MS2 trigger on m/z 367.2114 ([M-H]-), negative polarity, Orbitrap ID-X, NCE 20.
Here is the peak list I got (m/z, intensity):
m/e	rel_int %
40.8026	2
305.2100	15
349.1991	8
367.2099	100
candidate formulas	C14H33FN6S2 (-1.5 ppm), C20H32O6 (-3.3 ppm), C24H32OS (+3.5 ppm), C16H29ClN8 (-4.6 ppm); 18 CHNOPSFCl formulas within 5 ppm
formula	C20H32O6
fragments	349.1991 C20H29O5-; 305.2100 C19H29O3-
rdbe	5
class	Prenol lipids / Diterpenoids
groups	carboxylic acid, alcohol
smiles	C1CC2(C)C(CC=C(C(=O)O)C(O)CO)C(=C)CCC2C(C)(CO)C1O
